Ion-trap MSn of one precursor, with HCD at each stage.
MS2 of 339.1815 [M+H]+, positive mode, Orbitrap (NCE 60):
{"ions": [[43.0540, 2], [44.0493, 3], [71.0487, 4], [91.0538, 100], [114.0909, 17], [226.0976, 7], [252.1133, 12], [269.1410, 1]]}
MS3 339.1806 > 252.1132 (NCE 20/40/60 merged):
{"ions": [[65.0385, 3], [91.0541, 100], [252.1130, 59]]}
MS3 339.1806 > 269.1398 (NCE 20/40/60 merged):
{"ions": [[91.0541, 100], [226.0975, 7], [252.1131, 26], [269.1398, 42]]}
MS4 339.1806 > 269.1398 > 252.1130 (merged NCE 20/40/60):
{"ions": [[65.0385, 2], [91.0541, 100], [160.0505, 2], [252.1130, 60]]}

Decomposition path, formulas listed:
C19H23N4O2+ -(C4H9NO)-> C15H14N3O+
C19H23N4O2+ -(C4H6O)-> C15H17N4O+ -(H3N)-> C15H14N3O+
- Top-ranked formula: C19H22N4O2
- Predicted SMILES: O=c1n(Cc2ccccc2)c2cccnc2n1CCNC(=O)CCC
- Which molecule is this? N-(2-{1-BENZYL-2-OXO-1H,2H,3H-IMIDAZO[4,5-B]PYRIDIN-3-YL}ETHYL)BUTANAMIDE
